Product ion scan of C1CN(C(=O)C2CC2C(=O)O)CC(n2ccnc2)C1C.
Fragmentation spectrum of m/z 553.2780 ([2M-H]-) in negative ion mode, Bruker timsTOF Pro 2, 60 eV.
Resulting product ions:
67.031=32 C3H3N2- / 111.010=2 C5H3O3- / 135.056=3 C7H7N2O- / 208.098=7 C11H14NO3- / 276.137=100 C14H18N3O3-
CCS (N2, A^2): 224.7
